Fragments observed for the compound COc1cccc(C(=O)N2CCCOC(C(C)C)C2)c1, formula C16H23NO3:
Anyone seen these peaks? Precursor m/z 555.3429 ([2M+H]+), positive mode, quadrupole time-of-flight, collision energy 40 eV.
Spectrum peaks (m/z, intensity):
107.0474 7
135.0444 50
222.0670 4
278.1767 100
CCS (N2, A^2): 235.2
